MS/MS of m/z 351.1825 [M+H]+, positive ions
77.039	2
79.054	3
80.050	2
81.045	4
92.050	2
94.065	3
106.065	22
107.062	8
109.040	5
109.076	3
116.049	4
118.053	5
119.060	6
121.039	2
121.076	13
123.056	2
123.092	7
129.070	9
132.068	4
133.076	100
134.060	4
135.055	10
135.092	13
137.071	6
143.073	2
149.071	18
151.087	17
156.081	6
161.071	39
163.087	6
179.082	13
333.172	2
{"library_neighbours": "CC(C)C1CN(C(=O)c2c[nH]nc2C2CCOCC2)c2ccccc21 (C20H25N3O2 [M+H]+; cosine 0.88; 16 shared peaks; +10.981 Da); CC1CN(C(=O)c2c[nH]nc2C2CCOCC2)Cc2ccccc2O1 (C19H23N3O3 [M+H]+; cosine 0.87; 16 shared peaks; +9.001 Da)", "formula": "C20H22N4O2", "smiles": "N#CC1CN(C(=O)c2c[nH]nc2C2CCOCC2)CC1c1ccccc1", "instrument": "Bruker timsTOF Pro 2", "collision_energy": "40 eV", "ccs": "184.2"}
